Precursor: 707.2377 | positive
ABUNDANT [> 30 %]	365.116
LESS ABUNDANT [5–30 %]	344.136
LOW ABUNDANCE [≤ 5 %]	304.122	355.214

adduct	[2M+Na]+
formula	C15H22N2O5S
smiles	c1(OC)cc(C)c(S(=O)(=O)NC2CCCCNC2=O)cc1OC
instrument	Bruker timsTOF Pro 2
collision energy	stepped 20/40/60 eV
ccs	253.0
